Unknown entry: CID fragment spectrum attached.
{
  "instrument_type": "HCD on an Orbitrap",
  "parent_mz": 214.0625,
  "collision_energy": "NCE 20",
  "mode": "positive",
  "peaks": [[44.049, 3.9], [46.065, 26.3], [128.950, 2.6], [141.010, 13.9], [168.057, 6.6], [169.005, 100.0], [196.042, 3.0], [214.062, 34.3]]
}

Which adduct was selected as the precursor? [M+H]+
PRECURSOR_FORMULA: C10H13ClNO2+
Losses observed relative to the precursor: C2H7N (dimethylamine or ethylamine) to 169.005; CH2O2 (formic acid (or H2O + CO)) to 168.057
Determine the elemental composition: C10H12ClNO2
What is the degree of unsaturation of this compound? 5
Functional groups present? carboxylic acid, tertiary amine, benzene ring, aryl chloride
Connectivity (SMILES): CN(C)C(C(=O)O)c1ccc(Cl)cc1
